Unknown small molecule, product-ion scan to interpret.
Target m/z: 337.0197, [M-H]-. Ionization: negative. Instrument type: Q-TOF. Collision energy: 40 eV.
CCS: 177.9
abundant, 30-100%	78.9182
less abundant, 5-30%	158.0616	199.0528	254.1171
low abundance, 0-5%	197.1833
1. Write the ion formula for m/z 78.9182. Br-
2. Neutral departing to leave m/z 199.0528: C3H7BrO
3. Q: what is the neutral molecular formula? C14H15BrN2O3
4. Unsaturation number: 8
5. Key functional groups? amide; lactam; benzene ring; aryl bromide
6. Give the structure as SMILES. CC1(NC(=O)c2cc3c(cc2Br)NC(=O)CO3)CCC1
7. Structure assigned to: 6-bromo-N-(1-methylcyclobutyl)-3-oxo-3,4-dihydro-2H-1,4-benzoxazine-7-carboxamide
